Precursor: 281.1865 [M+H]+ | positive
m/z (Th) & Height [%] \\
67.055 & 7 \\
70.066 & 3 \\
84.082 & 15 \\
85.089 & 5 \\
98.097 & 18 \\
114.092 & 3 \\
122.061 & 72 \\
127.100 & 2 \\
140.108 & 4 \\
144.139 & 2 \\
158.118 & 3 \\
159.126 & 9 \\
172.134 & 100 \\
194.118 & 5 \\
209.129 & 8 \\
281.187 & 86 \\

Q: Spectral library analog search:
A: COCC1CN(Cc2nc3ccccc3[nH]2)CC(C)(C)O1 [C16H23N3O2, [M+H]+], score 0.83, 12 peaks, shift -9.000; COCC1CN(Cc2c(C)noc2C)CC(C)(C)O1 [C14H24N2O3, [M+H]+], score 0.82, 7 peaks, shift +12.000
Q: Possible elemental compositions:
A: C15H24N2O3 (+1.9 ppm), C12H25FN2O4 (-2.2 ppm), C9H25N6O2P (+5.6 ppm), C13H21FN6 (-7.0 ppm), C8H21FN8O2 (+7.4 ppm); 12 CHNOPSFCl formulas within 10 ppm
Q: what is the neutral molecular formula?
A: C15H24N2O3
Q: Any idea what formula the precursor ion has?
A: C15H25N2O3+
Q: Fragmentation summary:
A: 172.134 C9H18NO2+; 122.061 C7H8NO+; 98.097 C6H12N+
Q: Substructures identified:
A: methoxy, tertiary amine, morpholine
Q: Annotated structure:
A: COCC1CN(Cc2ncc(C3CC3)o2)CC(C)(C)O1
Q: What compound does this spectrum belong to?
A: 4-[(5-cyclopropyl-1,3-oxazol-2-yl)methyl]-6-(methoxymethyl)-2,2-dimethylmorpholine
Q: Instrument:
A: Bruker timsTOF Pro 2
Q: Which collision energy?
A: stepped 20/40/60 eV
Q: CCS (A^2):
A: 169.3
